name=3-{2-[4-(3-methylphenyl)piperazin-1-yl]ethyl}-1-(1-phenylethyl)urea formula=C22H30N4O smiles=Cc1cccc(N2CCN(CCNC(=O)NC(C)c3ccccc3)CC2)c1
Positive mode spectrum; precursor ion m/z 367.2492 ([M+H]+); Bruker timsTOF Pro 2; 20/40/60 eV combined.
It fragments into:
# LARGE
87.055 [C3H7N2O+] 105.070 [C8H9+] 220.182 [C13H22N3+] 246.161 [C14H20N3O+] 367.250 [C22H31N4O+]
# MEDIUM
84.081 [C5H10N+] 113.071 [C5H9N2O+] 118.066 [C8H8N+] 119.073 [C8H9N+] 134.097 [C9H12N+] 146.097 [C10H12N+] 174.116 [C11H14N2+] 191.119 [C11H15N2O+] 203.155 [C13H19N2+]
# SMALL
91.054 [C7H7+] 177.139 [C11H17N2+]
CCS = 198.9
